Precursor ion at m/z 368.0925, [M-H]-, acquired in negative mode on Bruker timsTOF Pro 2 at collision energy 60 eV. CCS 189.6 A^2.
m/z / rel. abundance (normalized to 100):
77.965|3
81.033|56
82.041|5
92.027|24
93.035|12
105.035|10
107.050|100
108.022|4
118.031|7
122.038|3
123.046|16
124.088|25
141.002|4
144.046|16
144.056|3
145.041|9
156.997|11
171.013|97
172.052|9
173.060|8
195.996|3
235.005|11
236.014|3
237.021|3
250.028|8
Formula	C15H19N3O6S
Smiles	COc1cc(S(=O)(=O)Nc2ccn(C(C)C)n2)cc(C(=O)O)c1OC
Name	2,3-dimethoxy-5-{[1-(propan-2-yl)-1H-pyrazol-3-yl]sulfamoyl}benzoic acid
